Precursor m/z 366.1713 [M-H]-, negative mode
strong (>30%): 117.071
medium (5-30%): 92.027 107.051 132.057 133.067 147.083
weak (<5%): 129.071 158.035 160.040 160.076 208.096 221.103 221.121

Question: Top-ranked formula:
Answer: C22H25NO4
Question: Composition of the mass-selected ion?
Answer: C22H24NO4-
Question: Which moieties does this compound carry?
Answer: carboxylic acid; amide; methoxy; benzene ring
Question: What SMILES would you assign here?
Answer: COc1cccc(C(C)(CC(=O)O)NC(=O)C2CCCc3ccccc32)c1
Question: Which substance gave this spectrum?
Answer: 3-(3-methoxyphenyl)-3-[(1,2,3,4-tetrahydronaphthalen-1-yl)formamido]butanoic acid
Question: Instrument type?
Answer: Bruker timsTOF Pro 2
Question: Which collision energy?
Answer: 60 eV
Question: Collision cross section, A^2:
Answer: 190.9
